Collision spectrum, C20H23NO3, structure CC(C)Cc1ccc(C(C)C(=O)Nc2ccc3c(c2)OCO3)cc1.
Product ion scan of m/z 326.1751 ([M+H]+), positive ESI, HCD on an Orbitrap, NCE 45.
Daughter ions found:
54.0335	50
57.0696	58
80.0491	89
96.0441	38
105.0695	107
108.0440	468
119.0852	130
138.0547	518
161.1323	1000
231.1359	29
326.1721	47
